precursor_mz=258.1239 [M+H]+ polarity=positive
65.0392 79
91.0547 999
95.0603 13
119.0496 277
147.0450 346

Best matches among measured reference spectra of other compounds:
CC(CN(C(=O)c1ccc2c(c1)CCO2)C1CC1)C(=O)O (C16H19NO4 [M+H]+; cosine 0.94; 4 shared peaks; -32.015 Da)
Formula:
C14H15N3O2
Putative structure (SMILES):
Cc1n[nH]c(C)c1NC(=O)c1ccc2c(c1)CCO2
Which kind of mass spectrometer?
Bruker timsTOF Pro 2
Collision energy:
60 eV
Collision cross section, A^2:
169.5
